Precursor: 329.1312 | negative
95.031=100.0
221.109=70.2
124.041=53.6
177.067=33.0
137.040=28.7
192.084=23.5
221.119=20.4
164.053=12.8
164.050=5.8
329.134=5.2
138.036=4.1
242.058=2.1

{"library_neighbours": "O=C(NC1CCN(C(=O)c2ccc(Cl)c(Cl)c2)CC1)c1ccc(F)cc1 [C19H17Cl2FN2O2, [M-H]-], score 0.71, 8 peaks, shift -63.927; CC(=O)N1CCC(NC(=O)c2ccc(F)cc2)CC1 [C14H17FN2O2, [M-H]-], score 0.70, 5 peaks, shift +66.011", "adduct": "[M-H]-", "candidate_formulas": "C18H19FN2O3 (+1.5 ppm), C15H26ClF3S (-3.4 ppm), C15H23ClF4O (+3.4 ppm), C13H19F5N2O2 (+5.5 ppm), C13H25F2O5P (-6.9 ppm); 57 CHNOPSFCl formulas within 10 ppm", "formula": "C18H19FN2O3", "rdbe": "10", "smiles": "Cc1occc1C(=O)N1CCC(NC(=O)c2ccc(F)cc2)CC1", "name": "4-fluoro-N-[1-(2-methylfuran-3-carbonyl)piperidin-4-yl]benzamide", "instrument": "Bruker timsTOF Pro 2", "collision_energy": "40 eV", "ccs": "184.2"}
